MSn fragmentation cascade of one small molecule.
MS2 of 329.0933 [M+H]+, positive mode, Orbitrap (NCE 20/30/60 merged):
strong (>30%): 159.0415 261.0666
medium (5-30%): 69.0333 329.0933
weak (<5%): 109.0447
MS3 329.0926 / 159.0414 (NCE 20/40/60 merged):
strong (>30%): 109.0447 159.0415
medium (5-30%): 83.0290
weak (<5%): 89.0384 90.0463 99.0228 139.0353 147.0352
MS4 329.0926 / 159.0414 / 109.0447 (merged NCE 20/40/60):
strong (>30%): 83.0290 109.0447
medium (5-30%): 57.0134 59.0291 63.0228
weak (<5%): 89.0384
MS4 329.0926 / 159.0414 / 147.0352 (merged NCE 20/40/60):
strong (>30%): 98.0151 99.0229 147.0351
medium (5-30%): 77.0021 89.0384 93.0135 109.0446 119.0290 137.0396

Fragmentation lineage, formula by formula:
C15H16F3N2OS+, minus C7H10N2OS gives C8H6F3+, minus CF2 gives C7H6F+
formula: C15H15F3N2OS
name: GNF-Pf-2365
smiles: O=C(C1CC1)N1CCN=C1SCc1ccc(C(F)(F)F)cc1
